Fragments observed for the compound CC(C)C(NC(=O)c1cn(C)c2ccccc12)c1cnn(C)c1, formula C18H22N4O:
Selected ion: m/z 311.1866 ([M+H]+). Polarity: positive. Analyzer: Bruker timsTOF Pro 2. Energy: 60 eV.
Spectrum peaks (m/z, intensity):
77.0397 4 (C6H5+)
79.0549 2
80.0505 5 (C5H6N+)
81.0579 5 (C5H7N+)
83.0614 11 (C4H7N2+)
91.0549 2
94.0657 9
95.0611 100 (C5H7N2+)
96.0813 6
103.0549 6
107.0615 3
109.0770 11
110.0971 5
117.0582 4 (C8H7N+)
121.0767 5 (C7H9N2+)
122.0839 4 (C7H10N2+)
130.0658 16 (C9H8N+)
132.0817 3 (C9H10N+)
137.1083 26 (C8H13N2+)
158.0606 26 (C10H8NO+)
